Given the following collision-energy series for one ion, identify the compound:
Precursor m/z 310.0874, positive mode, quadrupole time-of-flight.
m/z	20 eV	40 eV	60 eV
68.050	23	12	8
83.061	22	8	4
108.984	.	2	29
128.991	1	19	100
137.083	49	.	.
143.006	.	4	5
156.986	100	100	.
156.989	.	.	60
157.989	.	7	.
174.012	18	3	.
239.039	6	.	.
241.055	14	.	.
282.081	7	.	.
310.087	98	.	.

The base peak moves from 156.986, C7H3ClFO+, at the lowest energy to 128.991, C6H3ClF+, at the highest.
Adduct: [M+H]+
Fragments: 241.055 C11H11ClFN2O+; 174.012 C7H6ClFNO+; 156.986 C7H3ClFO+; 137.083 C6H9N4+; 128.991 C6H3ClF+; 108.984 C6H2Cl+; 83.061 C4H7N2+; 68.050 C4H6N+
Formula: C13H13ClFN5O
Smiles: O=C(NC1CNCC1n1ccnn1)c1ccc(F)cc1Cl
Name: 2-chloro-4-fluoro-N-[(3R,4S)-4-(1H-1,2,3-triazol-1-yl)pyrrolidin-3-yl]benzamide
